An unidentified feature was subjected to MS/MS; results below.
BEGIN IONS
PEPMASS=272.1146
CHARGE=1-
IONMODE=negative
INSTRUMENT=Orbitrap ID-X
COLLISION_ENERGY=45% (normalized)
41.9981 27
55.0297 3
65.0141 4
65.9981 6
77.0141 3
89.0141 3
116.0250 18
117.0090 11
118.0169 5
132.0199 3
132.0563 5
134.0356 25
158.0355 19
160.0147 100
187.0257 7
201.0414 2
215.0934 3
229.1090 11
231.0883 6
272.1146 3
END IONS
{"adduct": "[M-H]-", "neutral_mass": "273.1226", "precursor_ion": "C13H14N5O2-", "fragments": "231.0883 C11H11N4O2-; 187.0257 C8H3N4O2-; 158.0355 C8H4N3O-; 134.0356 C6H4N3O-; 117.0090 C6HN2O-; 116.0250 C6H2N3-; 65.9981 C3NO-; 41.9981 CNO-", "neutral_losses": "C2H3N (acetonitrile) to 231.0883", "diagnostic_ions": "41.9981 = cyanate", "formula": "C13H15N5O2", "rdbe": "9", "groups": "urea; pyridine; pyrrolidine", "smiles": "Cc1noc(-c2ccc(NC(=O)N3CCCC3)cn2)n1"}
